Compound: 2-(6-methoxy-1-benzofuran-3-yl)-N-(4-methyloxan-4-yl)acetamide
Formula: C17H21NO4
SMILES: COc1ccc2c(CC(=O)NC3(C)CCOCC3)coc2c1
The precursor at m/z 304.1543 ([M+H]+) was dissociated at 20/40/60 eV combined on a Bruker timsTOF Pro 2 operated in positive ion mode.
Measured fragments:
206.0821,"1000"
189.0554,"223"
164.0729,"37"
163.0763,"88"
161.0605,"930"
146.0370,"51"
136.0772,"65"
135.0810,"121"
133.0656,"100"
118.0420,"64"
105.0707,"58"
103.0549,"41"
99.0817,"55"
81.0708,"30"
79.0554,"36"
77.0396,"32"
CCS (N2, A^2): 169.4
